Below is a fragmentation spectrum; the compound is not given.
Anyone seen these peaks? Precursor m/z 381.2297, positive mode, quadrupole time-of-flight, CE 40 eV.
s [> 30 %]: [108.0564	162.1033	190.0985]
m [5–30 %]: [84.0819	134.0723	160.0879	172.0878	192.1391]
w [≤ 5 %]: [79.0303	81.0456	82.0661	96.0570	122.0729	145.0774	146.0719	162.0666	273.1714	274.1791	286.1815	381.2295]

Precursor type [M+H]+; M(neutral) = 381.2297 - 1.0073 = 380.2224 Da.
Elemental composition C22H28N4O2 (+3.1 ppm, RDBE 11), picked from 41 formulas within 10 ppm.
So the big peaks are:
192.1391 C12H18NO+, loss of C10H11N3O
190.0985 C10H12N3O+, loss of C12H17NO
172.0878 C10H10N3+, loss of C12H19NO2
162.1033 C9H12N3+, loss of C13H17NO2
134.0723 C7H8N3+, loss of C15H21NO2
108.0564 C5H6N3+, loss of C17H23NO2
84.0819 C5H10N+, loss of C17H19N3O2; tetrahydropyridinium (piperidine type)
Bond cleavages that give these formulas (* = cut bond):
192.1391 *N1CCC(Oc2ccc(C)cc2)CC1
190.0985 *C(=O)C1CCN(c2cnccn2)CC1
162.1033 *C1CCN(c2cnccn2)CC1
Note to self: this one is Cc1ccc(OC2CCN(C(=O)C3CCN(c4cnccn4)CC3)CC2)cc1, C22H28N4O2.
